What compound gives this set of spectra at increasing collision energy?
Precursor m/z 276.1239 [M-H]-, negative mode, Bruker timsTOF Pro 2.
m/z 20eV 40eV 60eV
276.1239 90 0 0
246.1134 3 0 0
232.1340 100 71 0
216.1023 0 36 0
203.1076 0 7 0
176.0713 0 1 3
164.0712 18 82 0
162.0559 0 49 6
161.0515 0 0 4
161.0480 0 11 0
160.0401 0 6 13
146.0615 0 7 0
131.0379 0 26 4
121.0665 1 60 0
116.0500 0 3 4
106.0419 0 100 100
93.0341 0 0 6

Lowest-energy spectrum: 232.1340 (C14H18NO2-) on top. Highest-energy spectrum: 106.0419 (C7H6O-) on top.
1. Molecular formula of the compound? C15H19NO4
2. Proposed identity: 1-(3-methoxy-4-methylbenzoyl)-3-methylpyrrolidine-3-carboxylic acid
3. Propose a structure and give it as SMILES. C1(C)(C(=O)O)CCN(C(=O)c2ccc(C)c(OC)c2)C1
